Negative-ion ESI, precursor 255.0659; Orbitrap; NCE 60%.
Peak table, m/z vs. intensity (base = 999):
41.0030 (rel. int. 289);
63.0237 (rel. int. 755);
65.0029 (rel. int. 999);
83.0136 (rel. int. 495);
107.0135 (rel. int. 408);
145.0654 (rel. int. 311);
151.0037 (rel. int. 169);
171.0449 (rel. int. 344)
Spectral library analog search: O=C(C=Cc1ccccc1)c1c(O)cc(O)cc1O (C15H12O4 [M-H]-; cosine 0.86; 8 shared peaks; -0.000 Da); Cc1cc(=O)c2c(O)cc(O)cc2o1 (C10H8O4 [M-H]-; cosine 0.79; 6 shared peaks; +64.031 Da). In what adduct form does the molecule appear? [M-H]-. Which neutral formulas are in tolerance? C15H12O4 (-1.5 ppm), C10H21ClOS2 (+3.7 ppm), C8H18ClN2O3P (-4.6 ppm); 14 CHNOPSFCl formulas within 5 ppm. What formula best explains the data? C15H12O4. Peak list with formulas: 151.0037 C7H3O4-, 107.0135 C6H3O2-, 63.0237 C5H3-, 41.0030 C2HO-. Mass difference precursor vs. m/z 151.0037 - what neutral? C8H8. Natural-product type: Shikimates and Phenylpropanoids / Flavonoids / Flavanones. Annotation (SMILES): O=C1CC(c2ccccc2)Oc2cc(O)cc(O)c21.
